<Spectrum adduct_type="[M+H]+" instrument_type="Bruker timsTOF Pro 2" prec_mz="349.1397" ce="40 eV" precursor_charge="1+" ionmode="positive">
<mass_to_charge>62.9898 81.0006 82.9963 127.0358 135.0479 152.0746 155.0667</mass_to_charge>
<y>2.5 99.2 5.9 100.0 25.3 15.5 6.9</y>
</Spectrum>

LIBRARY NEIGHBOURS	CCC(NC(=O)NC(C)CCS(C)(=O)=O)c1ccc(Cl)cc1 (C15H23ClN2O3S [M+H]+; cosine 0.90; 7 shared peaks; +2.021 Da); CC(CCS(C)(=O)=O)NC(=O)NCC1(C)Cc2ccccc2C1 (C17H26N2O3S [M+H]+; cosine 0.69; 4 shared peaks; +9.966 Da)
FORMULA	C15H22F2N2O3S
FRAGMENTS	155.0667 C9H9F2+, 152.0746 C5H14NO2S+, 135.0479 C5H11O2S+, 127.0358 C7H5F2+, 81.0006 CH5O2S+
NAME	1-[1-(2,4-difluorophenyl)propyl]-3-(4-methanesulfonylbutan-2-yl)urea
SMILES	C(CC(C)NC(=O)NC(CC)c1ccc(F)cc1F)S(C)(=O)=O
